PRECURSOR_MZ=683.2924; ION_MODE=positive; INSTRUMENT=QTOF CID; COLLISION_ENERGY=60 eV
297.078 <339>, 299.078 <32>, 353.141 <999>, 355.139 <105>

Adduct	[2M+Na]+
Neutral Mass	330.1514
Formula	C17H22N4OS
Smiles	CC(C)(C)n1nc(C(=O)Nc2nc3c(s2)CCC3)cc1C1CC1
Name	1-tert-butyl-N-{4H,5H,6H-cyclopenta[d][1,3]thiazol-2-yl}-5-cyclopropyl-1H-pyrazole-3-carboxamide
